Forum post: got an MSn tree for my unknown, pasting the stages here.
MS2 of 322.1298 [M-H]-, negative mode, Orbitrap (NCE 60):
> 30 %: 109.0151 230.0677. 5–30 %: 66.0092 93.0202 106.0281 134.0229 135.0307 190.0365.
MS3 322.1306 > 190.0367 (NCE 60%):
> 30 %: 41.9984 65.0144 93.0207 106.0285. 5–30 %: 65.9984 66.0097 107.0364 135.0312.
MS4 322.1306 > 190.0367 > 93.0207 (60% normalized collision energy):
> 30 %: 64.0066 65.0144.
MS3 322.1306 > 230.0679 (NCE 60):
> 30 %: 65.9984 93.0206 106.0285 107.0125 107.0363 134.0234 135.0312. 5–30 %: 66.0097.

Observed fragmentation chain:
C17H16N5O2- -(C10H12)-> C7H4N5O2-
C17H16N5O2- -(C7H8)-> C10H8N5O2-
Question: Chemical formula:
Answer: C17H17N5O2
Question: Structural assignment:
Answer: O=C(c1cc(=O)n2[nH]cnc2n1)N1CCC(Cc2ccccc2)C1
